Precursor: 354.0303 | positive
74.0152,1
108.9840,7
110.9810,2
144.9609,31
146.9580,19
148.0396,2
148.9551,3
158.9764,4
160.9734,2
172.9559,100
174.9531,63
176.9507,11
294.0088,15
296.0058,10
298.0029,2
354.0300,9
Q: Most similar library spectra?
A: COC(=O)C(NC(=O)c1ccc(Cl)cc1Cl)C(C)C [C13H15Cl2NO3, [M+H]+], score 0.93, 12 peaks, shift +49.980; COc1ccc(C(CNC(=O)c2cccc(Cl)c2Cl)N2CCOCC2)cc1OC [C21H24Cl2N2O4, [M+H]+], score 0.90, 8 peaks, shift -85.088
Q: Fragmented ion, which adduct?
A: [M+H]+
Q: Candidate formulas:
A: C16H13Cl2NO4 (+2.4 ppm), C15H7F4N3OS (-4.5 ppm), C9H15ClF3N3O2S2 (-4.6 ppm), C13H9FN3O6P (+4.9 ppm), C11F5N9 (+9.5 ppm); 126 CHNOPSFCl formulas within 10 ppm
Q: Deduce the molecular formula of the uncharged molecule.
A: C16H13Cl2NO4
Q: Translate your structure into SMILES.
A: COC(=O)COc1cccc(NC(=O)c2cc(Cl)ccc2Cl)c1
Q: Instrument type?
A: Bruker timsTOF Pro 2
Q: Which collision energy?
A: 20/40/60 eV combined
Q: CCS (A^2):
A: 176.8
